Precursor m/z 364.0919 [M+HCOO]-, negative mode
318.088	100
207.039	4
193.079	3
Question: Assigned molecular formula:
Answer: C13H13F4N3O2
Question: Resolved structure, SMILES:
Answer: O=C(CN1CCN(c2ccc(F)cc2)C1=O)NCC(F)(F)F
Question: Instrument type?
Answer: Orbitrap ID-X
Question: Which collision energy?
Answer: NCE 20
